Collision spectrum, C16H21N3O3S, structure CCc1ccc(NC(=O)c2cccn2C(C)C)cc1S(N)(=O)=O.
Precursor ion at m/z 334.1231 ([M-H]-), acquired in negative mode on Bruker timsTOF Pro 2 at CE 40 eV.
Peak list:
79.9819[8] 161.0722[19] 182.0295[5] 199.0548[100] 225.0343[53] 249.0690[5] 292.0773[18] 334.1233[5]
CCS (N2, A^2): 184.3
